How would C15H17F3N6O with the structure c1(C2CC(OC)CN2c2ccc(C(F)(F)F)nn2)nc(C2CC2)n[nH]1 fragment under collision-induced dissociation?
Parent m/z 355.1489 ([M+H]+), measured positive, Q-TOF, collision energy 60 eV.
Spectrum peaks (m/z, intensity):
ProductMz,RA,Ion
78.0343,0.152,C5H4N+
120.0561,0.066,C6H6N3+
141.0263,0.094,C6H3F2N2+
160.0876,0.077,
168.0372,0.174,C7H4F2N3+
188.0434,1.000,C7H5F3N3+
200.0433,0.068,C8H5F3N3+
214.0588,0.092,C9H7F3N3+
CCS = 178.4
